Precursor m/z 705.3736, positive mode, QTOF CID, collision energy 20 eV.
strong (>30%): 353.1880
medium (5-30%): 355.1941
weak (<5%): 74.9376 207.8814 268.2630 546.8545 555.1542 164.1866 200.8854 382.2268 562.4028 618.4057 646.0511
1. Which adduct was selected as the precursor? [2M+H]+
2. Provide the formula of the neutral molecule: C18H28N2O3S
